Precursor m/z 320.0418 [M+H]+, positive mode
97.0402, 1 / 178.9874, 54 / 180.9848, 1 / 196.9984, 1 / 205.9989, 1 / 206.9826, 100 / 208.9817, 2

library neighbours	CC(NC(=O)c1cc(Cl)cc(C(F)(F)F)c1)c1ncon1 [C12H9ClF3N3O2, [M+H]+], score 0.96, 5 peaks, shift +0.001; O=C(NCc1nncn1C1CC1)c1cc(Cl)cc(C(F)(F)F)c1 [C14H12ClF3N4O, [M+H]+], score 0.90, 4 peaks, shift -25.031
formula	C12H9ClF3N3O2
precursor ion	C12H10ClF3N3O2+
fragments	206.9826 C8H3ClF3O+; 178.9874 C7H3ClF3+
smiles	Cc1nc(CNC(=O)c2cc(Cl)cc(C(F)(F)F)c2)no1
instrument	Bruker timsTOF Pro 2
collision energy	40 eV
ccs	171.5
